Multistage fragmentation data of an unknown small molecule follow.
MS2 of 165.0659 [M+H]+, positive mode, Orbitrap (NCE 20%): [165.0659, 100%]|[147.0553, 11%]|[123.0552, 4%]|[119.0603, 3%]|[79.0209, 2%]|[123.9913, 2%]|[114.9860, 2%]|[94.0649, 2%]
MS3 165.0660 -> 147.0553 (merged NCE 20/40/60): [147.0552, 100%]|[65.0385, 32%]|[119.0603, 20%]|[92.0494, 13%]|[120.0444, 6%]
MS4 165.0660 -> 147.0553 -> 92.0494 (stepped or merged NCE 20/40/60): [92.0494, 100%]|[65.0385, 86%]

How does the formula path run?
C8H9N2O2+ -(H2O)-> C8H7N2O+ -(C2HNO)-> C6H6N+
Anyone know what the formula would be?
C8H8N2O2
Which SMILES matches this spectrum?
O=C(O)c1cncnc1C1CC1
